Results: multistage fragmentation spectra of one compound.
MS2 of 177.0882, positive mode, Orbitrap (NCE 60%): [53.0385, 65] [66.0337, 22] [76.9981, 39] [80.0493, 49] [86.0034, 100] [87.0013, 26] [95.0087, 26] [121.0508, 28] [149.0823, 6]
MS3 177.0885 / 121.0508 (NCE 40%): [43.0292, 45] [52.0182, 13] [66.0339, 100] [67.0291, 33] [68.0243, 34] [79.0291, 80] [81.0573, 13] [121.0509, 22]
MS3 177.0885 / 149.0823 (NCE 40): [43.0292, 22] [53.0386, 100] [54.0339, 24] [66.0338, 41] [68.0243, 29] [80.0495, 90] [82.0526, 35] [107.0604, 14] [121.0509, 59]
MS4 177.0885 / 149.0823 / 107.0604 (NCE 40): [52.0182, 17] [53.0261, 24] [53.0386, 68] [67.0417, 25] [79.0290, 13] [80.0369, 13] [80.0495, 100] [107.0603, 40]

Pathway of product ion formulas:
C7H9N6+, minus C2H4N2 gives C5H5N4+
C7H9N6+, minus N2 gives C7H9N4+, minus CH2N2 gives C6H7N2+
Question: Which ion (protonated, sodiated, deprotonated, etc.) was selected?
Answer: [M+H]+
Question: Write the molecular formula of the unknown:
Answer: C7H8N6
Question: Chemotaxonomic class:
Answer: Azoles / Tetrazoles
Question: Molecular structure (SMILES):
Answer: C1Cc2[nH]nc(-c3nn[nH]n3)c2C1
